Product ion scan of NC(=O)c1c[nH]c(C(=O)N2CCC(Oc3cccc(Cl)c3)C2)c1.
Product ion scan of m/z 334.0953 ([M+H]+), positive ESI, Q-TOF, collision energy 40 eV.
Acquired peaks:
70.0653[40]; 94.0290[49]; 120.0084[79]; 125.0154[11]; 137.0351[100]; 146.0731[16]; 153.0107[22]; 198.0686[19]
